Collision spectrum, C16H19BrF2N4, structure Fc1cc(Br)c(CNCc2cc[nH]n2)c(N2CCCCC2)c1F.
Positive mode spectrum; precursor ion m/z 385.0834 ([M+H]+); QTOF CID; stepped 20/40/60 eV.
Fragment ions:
BIG PEAKS:
288.020
MID-SIZE PEAKS:
153.039 231.957 259.989 385.084
SMALL PEAKS:
233.973
Ion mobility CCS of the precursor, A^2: 173.9
